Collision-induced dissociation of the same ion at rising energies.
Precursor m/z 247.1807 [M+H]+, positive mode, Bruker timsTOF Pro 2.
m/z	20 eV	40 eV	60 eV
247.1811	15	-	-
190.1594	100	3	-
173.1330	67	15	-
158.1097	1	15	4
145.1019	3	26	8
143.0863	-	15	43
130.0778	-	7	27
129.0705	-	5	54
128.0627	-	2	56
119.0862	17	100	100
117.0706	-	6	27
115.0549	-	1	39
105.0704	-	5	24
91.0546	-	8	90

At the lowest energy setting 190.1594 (C13H20N+) is the base peak; at the highest, 119.0862 (C9H11+) is.
formula: C15H22N2O
smiles: Cc1cccc(C2CCCCN2C(=O)CN)c1C
name: 2-amino-1-[2-(2,3-dimethylphenyl)piperidin-1-yl]ethan-1-one
